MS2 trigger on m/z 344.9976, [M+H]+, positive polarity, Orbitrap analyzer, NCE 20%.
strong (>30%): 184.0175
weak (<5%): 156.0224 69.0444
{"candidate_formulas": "C10H4Cl2F2N8 (-0.2 ppm), C12H10Cl2N4O2S (+0.5 ppm), C12H9ClF4O3S (+1.8 ppm), C8H3ClF2N10S (-4.7 ppm); 65 CHNOPSFCl formulas within 5 ppm", "formula": "C12H10Cl2N4O2S", "smiles": "Cc1n[nH]c(SCC(=O)Nc2c(Cl)cccc2Cl)nc1=O"}
